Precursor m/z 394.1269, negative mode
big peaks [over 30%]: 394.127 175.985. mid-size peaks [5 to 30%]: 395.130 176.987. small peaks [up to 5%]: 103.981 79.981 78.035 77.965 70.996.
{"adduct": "[M-H]-", "candidate_formulas": "C18H25N3O3S2 (+1.1 ppm), C15H24ClF2N5OS (-4.1 ppm), C16H16F3N7O2 (+6.1 ppm), C22H21NO6 (-6.9 ppm), C19H22FNO7 (-9.8 ppm); 132 CHNOPSFCl formulas within 10 ppm", "formula": "C18H25N3O3S2", "rdbe": "8", "smiles": "Cc1cc(S(N)(=O)=O)sc1C(=O)NCC(c1ccc(CC)cc1)N(C)C", "instrument": "Bruker timsTOF Pro 2", "collision_energy": "20/40/60 eV combined", "ccs": "196.1"}
